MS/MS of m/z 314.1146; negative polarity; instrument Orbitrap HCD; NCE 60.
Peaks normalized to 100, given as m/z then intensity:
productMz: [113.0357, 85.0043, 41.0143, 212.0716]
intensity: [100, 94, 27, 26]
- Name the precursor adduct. [M-H]-
- Uncharged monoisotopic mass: 315.1219
- formula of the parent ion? C16H16N3O4-
- Exercise: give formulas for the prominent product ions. 212.0716 C13H10NO2-, 113.0357 C4H5N2O2-, 85.0043 C2HN2O2-, 41.0143 CHN2-
- Suggest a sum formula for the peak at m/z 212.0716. C13H10NO2-
- Which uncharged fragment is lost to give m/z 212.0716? C3H6N2O2
- Assigned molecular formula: C16H17N3O4
- Compute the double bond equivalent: 10
- Functional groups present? ester; imide; benzene ring
- Which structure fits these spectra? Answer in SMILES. c1c(C)ccc(C)c1N1C(=O)C2NN=C(C(=O)OCC)C2C1=O
- Which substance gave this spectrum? ethyl 5-(2,5-dimethylphenyl)-4,6-dioxo-1,3a,4,5,6,6a-hexahydropyrrolo[3,4-c]pyrazole-3-carboxylate
